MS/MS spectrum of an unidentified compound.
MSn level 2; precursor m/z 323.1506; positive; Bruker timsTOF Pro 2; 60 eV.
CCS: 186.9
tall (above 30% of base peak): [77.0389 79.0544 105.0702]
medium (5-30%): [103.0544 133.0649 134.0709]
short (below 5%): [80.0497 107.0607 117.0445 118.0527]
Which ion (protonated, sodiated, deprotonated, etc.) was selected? [M+H]+. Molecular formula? C18H18N4O2. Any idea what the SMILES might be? Cc1cccc(C)c1C(=O)NCC(=O)Nc1ccc2c[nH]nc2c1. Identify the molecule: 2-[(2,6-dimethylphenyl)formamido]-N-(2H-indazol-6-yl)acetamide.
